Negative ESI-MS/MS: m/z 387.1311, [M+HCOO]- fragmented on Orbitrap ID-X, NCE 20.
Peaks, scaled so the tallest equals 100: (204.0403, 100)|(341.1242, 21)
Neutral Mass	342.1328
Formula	C17H18N4O4
Fragments	341.1242 C17H17N4O4-
Rdbe	11
Smiles	CCOc1ccc(NC(=O)Cn2c(C)nc3onc(C)c3c2=O)cc1
Name	2-{3,6-DIMETHYL-4-OXO-4H,5H-[1,2]OXAZOLO[5,4-D]PYRIMIDIN-5-YL}-N-(4-ETHOXYPHENYL)ACETAMIDE
